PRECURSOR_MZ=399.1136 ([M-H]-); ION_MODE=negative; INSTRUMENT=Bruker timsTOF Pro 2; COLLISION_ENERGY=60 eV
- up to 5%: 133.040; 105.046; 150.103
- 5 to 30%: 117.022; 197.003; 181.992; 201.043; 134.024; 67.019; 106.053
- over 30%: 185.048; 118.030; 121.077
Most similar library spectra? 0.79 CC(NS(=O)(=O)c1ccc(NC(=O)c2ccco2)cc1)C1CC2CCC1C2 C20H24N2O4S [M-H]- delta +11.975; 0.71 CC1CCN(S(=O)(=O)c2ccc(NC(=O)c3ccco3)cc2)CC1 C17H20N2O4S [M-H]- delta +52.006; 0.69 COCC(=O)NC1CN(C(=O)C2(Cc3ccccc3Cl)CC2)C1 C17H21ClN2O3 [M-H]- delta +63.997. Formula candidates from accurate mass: C24H20ClF3 (+0.8 ppm), C19H20N4O4S (+0.9 ppm), C22H17ClN6 (+1.4 ppm), C19H25FO4S2 (+7.6 ppm), C10H23F3N4O7S (-7.7 ppm); 175 CHNOPSFCl formulas within 10 ppm. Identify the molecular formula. C19H20N4O4S. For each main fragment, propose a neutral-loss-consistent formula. 197.003 C7H5N2O3S-; 121.077 C7H9N2-; 118.030 C7H4NO-. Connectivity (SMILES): O=C(Nc1ccc(S(=O)(=O)N2CCC(c3ncc[nH]3)CC2)cc1)c1ccco1.
